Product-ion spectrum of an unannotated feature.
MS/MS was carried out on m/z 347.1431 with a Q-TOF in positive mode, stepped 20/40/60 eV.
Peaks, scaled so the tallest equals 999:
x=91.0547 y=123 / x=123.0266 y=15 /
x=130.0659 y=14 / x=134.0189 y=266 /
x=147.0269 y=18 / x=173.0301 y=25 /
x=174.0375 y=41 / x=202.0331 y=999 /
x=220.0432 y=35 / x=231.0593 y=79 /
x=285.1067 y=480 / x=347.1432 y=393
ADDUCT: [M+H]+
NEUTRAL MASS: 346.1351
PRECURSOR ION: C18H23N2O3S+
FRAGMENTS: 285.1067 C16H17N2OS+; 202.0331 C11H8NOS+; 91.0547 C7H7+
DIAGNOSTIC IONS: 91.0547 = benzyl/tropylium
FORMULA: C18H22N2O3S
RDBE: 9
GROUPS: amide, alcohol, benzene ring, piperidine, thiazole
SMILES: O=C(c1csc(Cc2ccccc2)n1)N1CCC(OCCO)CC1
NAME: 2-{[1-(2-benzyl-1,3-thiazole-4-carbonyl)piperidin-4-yl]oxy}ethan-1-ol
